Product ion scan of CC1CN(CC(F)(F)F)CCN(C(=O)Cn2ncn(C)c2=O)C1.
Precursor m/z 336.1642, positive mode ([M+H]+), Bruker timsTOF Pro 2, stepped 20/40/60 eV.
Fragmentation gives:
- 112.0513=64
- 126.0530=4 C4H7F3N+
- 140.0461=6 C5H6N3O2+
- 140.0689=3 C5H9F3N+
- 142.0619=4 C5H8N3O2+
- 152.0690=2 C6H9F3N+
- 155.0799=2 C5H10F3N2+
- 194.1029=3 C8H12N5O+
- 195.1105=4 C8H14F3N2+
- 197.1265=13 C8H16F3N2+
- 211.1192=4 C9H15N4O2+
- 336.1647=100 C13H21F3N5O2+
